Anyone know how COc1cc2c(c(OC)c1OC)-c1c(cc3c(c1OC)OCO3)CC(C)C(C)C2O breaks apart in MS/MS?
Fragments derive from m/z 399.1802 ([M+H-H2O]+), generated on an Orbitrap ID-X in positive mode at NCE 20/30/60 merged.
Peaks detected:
299.0914:24
315.0863:12
326.1151:19
330.1100:55
337.1438:30
338.1517:13
343.1175:17
353.1383:12
357.1330:22
368.1618:54
369.1695:57
399.1801:100
